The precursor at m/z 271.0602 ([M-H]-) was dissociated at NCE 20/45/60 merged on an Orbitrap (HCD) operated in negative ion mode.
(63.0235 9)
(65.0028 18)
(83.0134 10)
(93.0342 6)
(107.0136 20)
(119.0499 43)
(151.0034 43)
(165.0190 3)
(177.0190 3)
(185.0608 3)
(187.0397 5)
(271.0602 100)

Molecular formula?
C15H12O5
Which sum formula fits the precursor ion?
C15H11O5-
Which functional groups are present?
ketone; phenol; benzene ring
Predicted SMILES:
O=C(C=Cc1ccc(O)cc1)c1c(O)cc(O)cc1O
Identify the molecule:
naringenin chalcone
